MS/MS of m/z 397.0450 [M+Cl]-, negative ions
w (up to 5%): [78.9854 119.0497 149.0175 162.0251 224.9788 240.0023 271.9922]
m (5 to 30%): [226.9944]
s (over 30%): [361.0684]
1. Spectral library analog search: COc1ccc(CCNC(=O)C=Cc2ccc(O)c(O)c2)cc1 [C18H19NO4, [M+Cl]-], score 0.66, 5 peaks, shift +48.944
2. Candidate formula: C17H18N2O3S2
3. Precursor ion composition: C17H18ClN2O3S2-
4. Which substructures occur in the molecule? sulfone; methoxy; benzene ring; thiazole
5. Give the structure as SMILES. COc1ccc(CCNc2nc3c(S(C)(=O)=O)cccc3s2)cc1
6. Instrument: Orbitrap ID-X
7. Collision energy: NCE 15/20/60 merged
